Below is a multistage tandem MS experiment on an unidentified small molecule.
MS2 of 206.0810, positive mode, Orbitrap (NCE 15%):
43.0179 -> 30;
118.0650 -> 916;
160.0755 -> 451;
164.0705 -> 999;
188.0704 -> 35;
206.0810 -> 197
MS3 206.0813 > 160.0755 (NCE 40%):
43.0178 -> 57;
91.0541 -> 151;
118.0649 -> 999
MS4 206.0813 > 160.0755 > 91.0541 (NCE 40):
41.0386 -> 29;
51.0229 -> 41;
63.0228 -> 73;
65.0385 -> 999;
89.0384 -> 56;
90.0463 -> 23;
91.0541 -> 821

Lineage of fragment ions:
C11H12NO3+ -(CH2O2)-> C10H10NO+ -(C3H3NO)-> C7H7+
Adduct: [M+H]+
Formula: C11H11NO3
Smiles: O=C(O)C1Cc2ccccc2N1C(C)=O
